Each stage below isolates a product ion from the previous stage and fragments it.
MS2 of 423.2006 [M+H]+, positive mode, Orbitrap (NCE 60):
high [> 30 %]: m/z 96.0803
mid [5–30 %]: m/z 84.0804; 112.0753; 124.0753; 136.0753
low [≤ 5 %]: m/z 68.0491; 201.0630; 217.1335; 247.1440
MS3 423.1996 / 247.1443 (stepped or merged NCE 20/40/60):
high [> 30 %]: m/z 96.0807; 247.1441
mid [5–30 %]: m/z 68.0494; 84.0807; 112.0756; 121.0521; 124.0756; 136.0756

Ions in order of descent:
C21H26F3N4O2+, minus C7H7F3N2 gives C14H19N2O2+
Question: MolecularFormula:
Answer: C21H25F3N4O2
Question: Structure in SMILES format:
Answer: COc1ccccc1NC(=O)CN1CCCC(N(C)c2ncccc2C(F)(F)F)C1
